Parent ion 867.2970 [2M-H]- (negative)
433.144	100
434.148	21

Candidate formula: C21H26N2O6S. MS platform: Bruker timsTOF Pro 2. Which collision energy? 20 eV. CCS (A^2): 279.7.
